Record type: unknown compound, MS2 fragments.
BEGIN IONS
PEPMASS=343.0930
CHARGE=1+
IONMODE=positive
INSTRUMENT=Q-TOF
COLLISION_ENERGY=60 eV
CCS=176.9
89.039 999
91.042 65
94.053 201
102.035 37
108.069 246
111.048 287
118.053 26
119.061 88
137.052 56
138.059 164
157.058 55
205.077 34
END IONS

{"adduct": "[M+H]+", "formula": "C15H16F2N2O3S", "smiles": "COCc1ccc(S(=O)(=O)Nc2cccc(C(C)(F)F)n2)cc1"}
